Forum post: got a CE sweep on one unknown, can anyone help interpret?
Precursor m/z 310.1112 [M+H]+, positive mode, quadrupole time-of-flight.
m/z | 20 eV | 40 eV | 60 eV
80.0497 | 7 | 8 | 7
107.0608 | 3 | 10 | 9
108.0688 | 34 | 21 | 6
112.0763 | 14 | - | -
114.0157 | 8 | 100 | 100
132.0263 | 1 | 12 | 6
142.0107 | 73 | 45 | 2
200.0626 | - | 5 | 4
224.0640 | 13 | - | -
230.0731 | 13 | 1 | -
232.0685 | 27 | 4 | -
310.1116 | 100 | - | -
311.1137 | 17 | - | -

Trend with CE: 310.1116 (C13H14F2N5O2+) dominant early, 114.0157 (C5H2F2N+) dominant late.
- Write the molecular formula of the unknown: C13H13F2N5O2
- Structure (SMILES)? COC1CN(C(=O)c2ncc(F)cc2F)CC1c1c[nH]nn1
